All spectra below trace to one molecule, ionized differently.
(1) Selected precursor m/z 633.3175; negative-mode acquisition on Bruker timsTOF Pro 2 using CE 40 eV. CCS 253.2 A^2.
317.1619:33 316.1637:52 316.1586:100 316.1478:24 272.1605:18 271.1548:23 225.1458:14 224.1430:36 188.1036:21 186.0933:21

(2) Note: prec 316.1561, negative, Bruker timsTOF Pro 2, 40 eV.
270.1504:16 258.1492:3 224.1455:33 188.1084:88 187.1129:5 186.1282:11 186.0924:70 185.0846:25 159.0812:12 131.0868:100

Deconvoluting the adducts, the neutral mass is 317.1624 from 633.3175 as [2M-H]-, 317.1634 from 316.1561 as [M-H]-.
Formula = C18H23NO4
Fragments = from the [2M-H]- precursor, 316.1586 C18H22NO4-, 224.1430 C16H18N-, 186.0933 C12H12NO-
Smiles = O=C(O)CN(C(=O)c1ccc2c(c1)CCCC2)C1CCOCC1
Name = 2-[N-(oxan-4-yl)-1-(5,6,7,8-tetrahydronaphthalen-2-yl)formamido]acetic acid
